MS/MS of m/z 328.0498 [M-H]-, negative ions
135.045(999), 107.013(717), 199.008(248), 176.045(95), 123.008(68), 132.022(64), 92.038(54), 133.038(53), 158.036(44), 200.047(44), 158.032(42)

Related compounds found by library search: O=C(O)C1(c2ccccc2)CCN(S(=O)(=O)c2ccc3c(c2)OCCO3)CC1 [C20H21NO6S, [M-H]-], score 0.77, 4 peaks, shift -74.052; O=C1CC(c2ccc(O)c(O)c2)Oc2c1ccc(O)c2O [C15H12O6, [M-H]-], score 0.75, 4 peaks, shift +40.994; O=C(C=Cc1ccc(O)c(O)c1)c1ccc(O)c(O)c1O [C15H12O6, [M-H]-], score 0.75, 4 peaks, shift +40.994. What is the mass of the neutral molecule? 329.0569. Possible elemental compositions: C13H15NO7S (+0.5 ppm), C13H13ClFN3O4 (-2.4 ppm), C14H9ClFN7 (-6.5 ppm), C11H12FN5O4S (-7.1 ppm); 82 CHNOPSFCl formulas within 10 ppm. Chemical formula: C13H15NO7S. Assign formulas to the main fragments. 199.008 C8H7O4S-; 135.045 C8H7O2-; 107.013 C6H3O2-. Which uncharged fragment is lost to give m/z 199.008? C5H7NO3. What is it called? 1-(2,3-dihydro-1,4-benzodioxine-6-sulfonyl)-4-hydroxypyrrolidine-2-carboxylic acid. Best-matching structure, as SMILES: O=C(O)C1CC(O)CN1S(=O)(=O)c1ccc2c(c1)OCCO2. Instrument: Bruker timsTOF Pro 2. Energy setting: 60 eV. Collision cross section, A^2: 186.4.
